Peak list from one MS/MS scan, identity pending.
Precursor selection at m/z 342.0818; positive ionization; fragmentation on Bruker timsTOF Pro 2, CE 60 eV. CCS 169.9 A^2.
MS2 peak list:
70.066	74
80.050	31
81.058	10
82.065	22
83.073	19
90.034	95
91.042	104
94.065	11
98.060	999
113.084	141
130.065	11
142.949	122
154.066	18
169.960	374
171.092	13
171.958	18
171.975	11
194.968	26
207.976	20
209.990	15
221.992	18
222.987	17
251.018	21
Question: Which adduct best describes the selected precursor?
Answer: [M+H]+
Question: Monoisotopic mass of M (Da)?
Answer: 341.0739
Question: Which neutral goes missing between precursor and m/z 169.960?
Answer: C8H16N2O2
Question: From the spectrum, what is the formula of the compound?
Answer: C14H20BrN3O2
Question: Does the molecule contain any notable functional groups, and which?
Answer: amide, methoxy, tertiary amine, pyridine, pyrrolidine, aryl bromide
Question: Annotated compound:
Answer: 1-[(5-bromopyridin-2-yl)methyl]-2-(methoxymethyl)-N-methylpyrrolidine-2-carboxamide
Question: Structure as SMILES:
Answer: c1cc(Br)cnc1CN1CCCC1(COC)C(=O)NC
